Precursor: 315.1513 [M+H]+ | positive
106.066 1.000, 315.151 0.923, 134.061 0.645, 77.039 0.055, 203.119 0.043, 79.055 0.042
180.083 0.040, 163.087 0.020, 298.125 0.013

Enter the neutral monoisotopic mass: 314.1431. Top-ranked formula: C18H19FN2O2. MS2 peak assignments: 180.083 C10H11FNO+. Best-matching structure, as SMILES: NC(=O)c1ccc(CN2CCC(Oc3ccc(F)cc3)C2)cc1. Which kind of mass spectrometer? Bruker timsTOF Pro 2. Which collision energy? 20/40/60 eV combined. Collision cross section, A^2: 178.7.
